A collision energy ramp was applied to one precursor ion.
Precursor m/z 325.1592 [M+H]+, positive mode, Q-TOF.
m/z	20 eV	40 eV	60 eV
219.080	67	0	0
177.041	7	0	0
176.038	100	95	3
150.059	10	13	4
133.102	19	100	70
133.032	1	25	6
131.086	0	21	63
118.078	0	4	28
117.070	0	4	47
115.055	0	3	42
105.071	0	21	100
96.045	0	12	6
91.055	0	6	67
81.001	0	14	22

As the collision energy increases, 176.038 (C6H10NO3S+) gives way to 105.071 (C8H9+) as the dominant ion.
Give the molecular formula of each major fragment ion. 176.038 C6H10NO3S+, 150.059 C5H12NO2S+, 133.102 C10H13+, 133.032 C5H9O2S+, 131.086 C10H11+, 118.078 C9H10+, 117.070 C9H9+, 115.055 C9H7+
Assigned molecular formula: C16H24N2O3S
Please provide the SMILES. Cc1cccc(C)c1C(C)NC(=O)N1CCC(S(C)(=O)=O)C1
